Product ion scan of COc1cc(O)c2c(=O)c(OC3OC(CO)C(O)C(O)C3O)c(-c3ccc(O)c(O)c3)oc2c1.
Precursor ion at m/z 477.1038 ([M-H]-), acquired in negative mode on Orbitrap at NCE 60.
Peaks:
299.0176 | 100
271.0231 | 61
165.0189 | 12
314.0411 | 9
300.0250 | 6
121.0294 | 5
243.0289 | 4
255.0279 | 3
285.0385 | 3
254.0201 | 3
227.0341 | 3
269.0440 | 2
109.0292 | 2
